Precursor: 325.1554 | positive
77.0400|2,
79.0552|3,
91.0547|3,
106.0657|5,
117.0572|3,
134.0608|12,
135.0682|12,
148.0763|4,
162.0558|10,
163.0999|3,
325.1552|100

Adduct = [M+H]+
Formula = C19H20N2O3
Rdbe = 11
Smiles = CC1(C)Cc2cc(NC(=O)c3cc(C4CC4)[nH]c(=O)c3)ccc2O1
Instrument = Bruker timsTOF Pro 2
Collision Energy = 20/40/60 eV combined
Ccs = 183.9
